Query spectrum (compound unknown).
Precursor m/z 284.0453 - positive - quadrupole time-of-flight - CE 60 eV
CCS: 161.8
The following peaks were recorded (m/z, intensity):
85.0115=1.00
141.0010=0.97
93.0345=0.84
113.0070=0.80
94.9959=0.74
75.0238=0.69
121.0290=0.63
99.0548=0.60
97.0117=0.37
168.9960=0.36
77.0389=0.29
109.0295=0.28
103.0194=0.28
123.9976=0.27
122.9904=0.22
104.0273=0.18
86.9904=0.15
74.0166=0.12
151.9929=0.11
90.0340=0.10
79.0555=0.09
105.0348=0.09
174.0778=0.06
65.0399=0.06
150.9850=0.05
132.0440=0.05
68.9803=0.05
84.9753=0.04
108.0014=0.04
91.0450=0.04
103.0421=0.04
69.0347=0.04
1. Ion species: [M+H]+
2. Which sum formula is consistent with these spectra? C9H9N5O4S
3. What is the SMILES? Cn1nnc(NS(=O)(=O)c2ccc(C(=O)O)cc2)n1
